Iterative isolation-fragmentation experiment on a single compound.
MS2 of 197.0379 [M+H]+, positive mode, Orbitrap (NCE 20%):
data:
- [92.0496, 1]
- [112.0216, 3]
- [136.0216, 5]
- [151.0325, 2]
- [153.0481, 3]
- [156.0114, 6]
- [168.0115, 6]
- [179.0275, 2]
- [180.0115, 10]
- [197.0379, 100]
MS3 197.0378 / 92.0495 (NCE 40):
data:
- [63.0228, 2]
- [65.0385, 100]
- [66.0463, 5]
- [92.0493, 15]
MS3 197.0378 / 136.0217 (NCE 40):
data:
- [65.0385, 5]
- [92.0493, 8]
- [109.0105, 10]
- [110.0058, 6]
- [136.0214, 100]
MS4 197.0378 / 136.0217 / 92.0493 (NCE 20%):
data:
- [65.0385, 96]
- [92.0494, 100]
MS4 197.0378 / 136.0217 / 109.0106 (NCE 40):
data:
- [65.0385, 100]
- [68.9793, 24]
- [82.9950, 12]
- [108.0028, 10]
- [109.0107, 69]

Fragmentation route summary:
C8H9N2O2S+, minus CH3NO2 gives C7H6NS+, minus CS gives C6H6N+
C8H9N2O2S+, minus CH3NO2 gives C7H6NS+, minus CHN gives C6H5S+
- What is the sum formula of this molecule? C8H8N2O2S
- What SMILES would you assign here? c12cc(C(=O)O)sc1n(C)nc2C
